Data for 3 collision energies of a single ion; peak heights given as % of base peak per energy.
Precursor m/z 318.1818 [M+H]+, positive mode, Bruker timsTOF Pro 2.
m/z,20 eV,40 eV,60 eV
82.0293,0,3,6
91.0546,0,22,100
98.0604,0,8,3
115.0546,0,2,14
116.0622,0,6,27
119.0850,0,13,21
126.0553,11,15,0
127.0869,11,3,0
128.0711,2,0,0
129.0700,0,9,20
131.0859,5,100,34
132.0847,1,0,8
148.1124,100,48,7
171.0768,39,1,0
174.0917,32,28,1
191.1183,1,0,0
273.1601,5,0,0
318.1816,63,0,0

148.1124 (C10H14N+) dominates at low energy and 91.0546 (C7H7+) at high energy.
1. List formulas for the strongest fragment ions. 174.0917 C11H12NO+; 171.0768 C7H11N2O3+; 148.1124 C10H14N+; 131.0859 C10H11+; 129.0700 C10H9+; 127.0869 C6H11N2O+; 126.0553 C6H8NO2+; 119.0850 C9H11+
2. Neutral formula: C17H23N3O3
3. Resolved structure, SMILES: c1cccc2c1CCN(C(=O)NCC1CCC(C(N)=O)O1)CC2
